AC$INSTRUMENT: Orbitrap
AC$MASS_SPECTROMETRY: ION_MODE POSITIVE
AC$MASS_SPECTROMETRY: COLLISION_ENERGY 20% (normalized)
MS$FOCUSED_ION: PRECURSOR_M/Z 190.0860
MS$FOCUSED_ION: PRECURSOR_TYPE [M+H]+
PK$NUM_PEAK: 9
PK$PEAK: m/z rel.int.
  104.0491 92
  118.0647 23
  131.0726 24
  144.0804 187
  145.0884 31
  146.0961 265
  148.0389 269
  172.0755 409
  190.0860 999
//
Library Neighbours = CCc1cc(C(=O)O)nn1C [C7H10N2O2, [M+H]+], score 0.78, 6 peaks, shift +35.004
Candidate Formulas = C11H11NO2 (-1.3 ppm), C6H12ClN5 (+3.2 ppm)
Formula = C11H11NO2
Precursor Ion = C11H12NO2+
Smiles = O=C(O)c1ccc(N2CC=CC2)cc1
Name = 4-(2,5-dihydro-1H-pyrrol-1-yl)benzoic acid
